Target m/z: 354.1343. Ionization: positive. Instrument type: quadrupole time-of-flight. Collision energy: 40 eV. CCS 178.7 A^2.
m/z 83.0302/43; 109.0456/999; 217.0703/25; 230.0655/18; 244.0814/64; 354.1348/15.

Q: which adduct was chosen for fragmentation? [M+H]+
Elemental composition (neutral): C16H15F4N5
Parent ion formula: C16H16F4N5+
Assign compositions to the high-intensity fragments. 244.0814 C9H9F3N5+, 109.0456 C7H6F+
Which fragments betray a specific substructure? 109.0456 = fluorobenzyl
Candidate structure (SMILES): c1(CN(CC)c2cc(C)nc3nc(C(F)(F)F)nn23)cccc(F)c1
Exam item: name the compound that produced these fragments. N-ethyl-N-[(3-fluorophenyl)methyl]-5-methyl-2-(trifluoromethyl)-[1,2,4]triazolo[1,5-a]pyrimidin-7-amine
